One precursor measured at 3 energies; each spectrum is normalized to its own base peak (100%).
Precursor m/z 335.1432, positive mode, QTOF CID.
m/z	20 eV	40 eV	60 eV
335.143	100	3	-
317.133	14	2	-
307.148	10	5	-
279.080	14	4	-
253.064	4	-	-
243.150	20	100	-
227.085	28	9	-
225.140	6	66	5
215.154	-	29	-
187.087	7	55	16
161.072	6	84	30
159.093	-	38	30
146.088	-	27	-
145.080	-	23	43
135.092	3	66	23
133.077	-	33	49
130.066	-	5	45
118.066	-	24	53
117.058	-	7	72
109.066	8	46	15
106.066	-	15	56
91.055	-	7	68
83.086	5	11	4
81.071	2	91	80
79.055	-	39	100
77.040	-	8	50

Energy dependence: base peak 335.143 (C17H23N2O3S+) at low CE -> 79.055 (C6H7+) at high CE.
Adduct:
[M+H]+
Propose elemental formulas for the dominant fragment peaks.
317.133 C17H21N2O2S+; 279.080 C13H15N2O3S+; 243.150 C15H19N2O+; 227.085 C10H15N2O2S+; 225.140 C15H17N2+; 215.154 C14H19N2+; 187.087 C11H11N2O+; 161.072 C9H9N2O+
From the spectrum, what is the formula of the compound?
C17H22N2O3S
Compound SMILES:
N1(c2cc(NC(=O)C3(C)CC(=C)C3)ccc2C)CCCS1(=O)=O
Compound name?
N-[3-(1,1-dioxo-1lambda6,2-thiazolidin-2-yl)-4-methylphenyl]-1-methyl-3-methylidenecyclobutane-1-carboxamide
